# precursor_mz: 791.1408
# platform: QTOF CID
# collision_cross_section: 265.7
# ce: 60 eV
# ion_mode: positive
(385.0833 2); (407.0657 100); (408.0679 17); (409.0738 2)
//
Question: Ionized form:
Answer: [2M+Na]+
Question: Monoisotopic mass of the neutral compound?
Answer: 384.0755
Question: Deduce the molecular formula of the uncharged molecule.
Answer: C17H15F3N2O3S
